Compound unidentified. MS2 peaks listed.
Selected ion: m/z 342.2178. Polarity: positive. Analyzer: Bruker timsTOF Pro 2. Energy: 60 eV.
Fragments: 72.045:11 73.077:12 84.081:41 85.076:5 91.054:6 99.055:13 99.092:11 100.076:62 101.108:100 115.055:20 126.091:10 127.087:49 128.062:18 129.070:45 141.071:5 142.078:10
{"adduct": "[M+H]+", "neutral_mass": "341.2103", "formula": "C20H27N3O2", "rdbe": "9", "groups": "amide, urea, benzene ring", "smiles": "N1(C(=O)NCC2CC23CCc2ccccc23)CCCN(C(C)=O)CC1"}
